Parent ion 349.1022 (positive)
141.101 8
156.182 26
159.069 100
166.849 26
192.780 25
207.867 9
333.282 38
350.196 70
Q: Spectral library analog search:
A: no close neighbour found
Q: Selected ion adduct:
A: [M+H]+
Q: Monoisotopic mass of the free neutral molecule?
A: 348.0944
Q: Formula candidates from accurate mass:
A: C17H17FN2O3S (+1.5 ppm), C15H22FO4PS (-3.2 ppm), C18H10F2N6 (+4.1 ppm), C9H13F5N6O3 (-5.8 ppm), C13H13FN8OS (+9.2 ppm); 109 CHNOPSFCl formulas within 10 ppm
Q: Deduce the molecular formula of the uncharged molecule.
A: C17H17FN2O3S
Q: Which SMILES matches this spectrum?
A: NS(=O)(=O)Cc1cccc(NC(=O)C2CC2c2ccc(F)cc2)c1
Q: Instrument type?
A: Bruker timsTOF Pro 2
Q: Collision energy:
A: 20 eV
Q: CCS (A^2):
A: 193.0
